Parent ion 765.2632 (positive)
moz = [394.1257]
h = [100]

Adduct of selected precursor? [2M+Na]+
Formula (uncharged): C20H21NO6
What's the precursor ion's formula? C40H42N2NaO12+
Instrument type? Bruker timsTOF Pro 2
Energy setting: stepped 20/40/60 eV
Collision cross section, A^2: 251.6
